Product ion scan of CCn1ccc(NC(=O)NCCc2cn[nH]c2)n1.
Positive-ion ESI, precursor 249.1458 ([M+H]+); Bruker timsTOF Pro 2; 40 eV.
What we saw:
strong: 95.0611 [C5H7N2+] / 110.0359 [C4H4N3O+] / 138.0670 [C6H8N3O+]. medium: 82.0406 [C3H4N3+] / 84.0564 [C3H6N3+] / 112.0875 [C5H10N3+]. weak: 68.0502.
